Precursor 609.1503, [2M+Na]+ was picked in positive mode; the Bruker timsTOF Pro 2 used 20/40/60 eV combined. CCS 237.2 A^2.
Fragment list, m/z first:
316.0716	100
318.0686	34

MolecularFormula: C15H16ClNO3.
